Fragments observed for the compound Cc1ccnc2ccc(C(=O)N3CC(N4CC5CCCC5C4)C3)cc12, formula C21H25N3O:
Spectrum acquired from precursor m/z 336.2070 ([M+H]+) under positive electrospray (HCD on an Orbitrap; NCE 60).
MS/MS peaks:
Ion m/z   Abundance Ion
=============================
67.0539   5         C5H7+
70.0647   5         C4H8N+
81.0694   7         C6H9+
84.0803   9         C5H10N+
93.0694   5         C7H9+
115.0536  7
124.1116  13        C8H14N+
142.0647  48        C10H8N+
150.1272  68        C10H16N+
166.1465  8         C10H18N2+
170.0597  100       C11H8NO+
